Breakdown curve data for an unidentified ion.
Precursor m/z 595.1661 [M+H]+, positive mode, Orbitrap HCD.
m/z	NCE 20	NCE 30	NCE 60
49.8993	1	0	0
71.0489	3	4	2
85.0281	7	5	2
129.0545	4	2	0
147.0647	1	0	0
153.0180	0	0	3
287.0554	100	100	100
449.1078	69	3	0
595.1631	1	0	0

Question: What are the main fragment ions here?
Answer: 449.1078 C21H21O11+, 287.0554 C15H11O6+
Question: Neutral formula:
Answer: C27H30O15
Question: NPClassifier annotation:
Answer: Shikimates and Phenylpropanoids / Flavonoids / Flavones
Question: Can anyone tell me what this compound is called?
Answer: Luteolin 7-rutinoside
Question: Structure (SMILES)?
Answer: CC1OC(OCC2OC(Oc3cc(O)c4c(=O)cc(-c5ccc(O)c(O)c5)oc4c3)C(O)C(O)C2O)C(O)C(O)C1O
Question: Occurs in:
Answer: Mentha x piperita, Cynara cardunculus, among others
